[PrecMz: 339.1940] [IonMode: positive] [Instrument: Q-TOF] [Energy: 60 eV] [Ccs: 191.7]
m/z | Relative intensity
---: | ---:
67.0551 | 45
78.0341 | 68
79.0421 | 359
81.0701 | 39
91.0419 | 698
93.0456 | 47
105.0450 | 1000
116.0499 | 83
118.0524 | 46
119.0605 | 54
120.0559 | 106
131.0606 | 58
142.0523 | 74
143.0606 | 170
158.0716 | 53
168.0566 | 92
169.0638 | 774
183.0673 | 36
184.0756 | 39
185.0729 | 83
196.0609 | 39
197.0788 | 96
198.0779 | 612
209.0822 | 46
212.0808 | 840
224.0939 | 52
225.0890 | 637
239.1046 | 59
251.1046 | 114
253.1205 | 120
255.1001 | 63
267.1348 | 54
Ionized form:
[M+H]+
Anyone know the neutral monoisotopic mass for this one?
338.1855
Proposed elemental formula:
C18H22N6O
Determine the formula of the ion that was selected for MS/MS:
C18H23N6O+
Name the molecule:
N-[(6,6-dimethyloxan-2-yl)methyl]-3-(pyridin-4-yl)-[1,2,4]triazolo[4,3-b]pyridazin-6-amine
Molecular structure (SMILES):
CC1(C)CCCC(CNc2ccc3nnc(-c4ccncc4)n3n2)O1
